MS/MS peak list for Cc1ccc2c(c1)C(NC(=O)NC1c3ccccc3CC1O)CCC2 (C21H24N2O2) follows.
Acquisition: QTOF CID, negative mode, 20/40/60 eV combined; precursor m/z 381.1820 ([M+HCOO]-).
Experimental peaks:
strong (>30%): 130.0665 317.1661 335.1766
medium (5-30%): 148.0770 186.0920
weak (<5%): 158.0973 307.1816 381.1806
Collision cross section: 197.3
